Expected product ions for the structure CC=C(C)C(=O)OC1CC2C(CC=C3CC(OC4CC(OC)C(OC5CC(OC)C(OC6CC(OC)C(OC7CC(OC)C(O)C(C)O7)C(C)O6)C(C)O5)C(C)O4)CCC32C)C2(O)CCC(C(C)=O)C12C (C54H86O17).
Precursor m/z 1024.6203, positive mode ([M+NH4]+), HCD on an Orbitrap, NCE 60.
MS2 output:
strong (>30%): 69.033 [C4H5O+] 95.049 [C6H7O+] 97.065 [C6H9O+]
medium (5-30%): 59.049 [C3H7O+] 67.054 [C5H7+] 69.070 [C5H9+] 79.054 [C6H7+] 85.064 [C5H9O+] 87.044 [C4H7O2+] 113.059 [C6H9O2+] 157.101
weak (<5%): 65.039 [C5H5+] 71.049 [C4H7O+] 111.044 [C6H7O2+] 127.075 [C7H11O2+] 143.085
